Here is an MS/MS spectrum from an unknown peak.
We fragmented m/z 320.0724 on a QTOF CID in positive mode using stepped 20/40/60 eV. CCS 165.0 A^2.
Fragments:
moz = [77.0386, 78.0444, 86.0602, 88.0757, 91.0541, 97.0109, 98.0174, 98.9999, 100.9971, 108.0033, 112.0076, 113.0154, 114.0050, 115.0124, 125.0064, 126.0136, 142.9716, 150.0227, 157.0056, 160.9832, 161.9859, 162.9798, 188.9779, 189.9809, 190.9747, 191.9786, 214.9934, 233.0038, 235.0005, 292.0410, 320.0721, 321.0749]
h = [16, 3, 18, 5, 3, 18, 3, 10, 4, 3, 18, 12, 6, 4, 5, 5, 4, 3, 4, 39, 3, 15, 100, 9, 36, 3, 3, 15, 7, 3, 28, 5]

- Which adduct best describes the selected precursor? [M+H]+
- What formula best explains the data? C13H18ClNO4S
- Which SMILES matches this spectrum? CCOc1cc(C)c(Cl)cc1S(=O)(=O)N1CCOCC1
